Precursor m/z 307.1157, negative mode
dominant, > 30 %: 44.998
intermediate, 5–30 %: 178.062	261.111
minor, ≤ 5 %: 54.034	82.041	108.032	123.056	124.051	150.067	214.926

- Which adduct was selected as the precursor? [M+HCOO]-
- Deduce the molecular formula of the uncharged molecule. C11H14N6O2
- Structure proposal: COc1ccnc(N2CC(O)(c3cnnn3C)C2)n1
- Instrument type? Orbitrap ID-X
- Which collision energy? NCE 15/20/60 merged
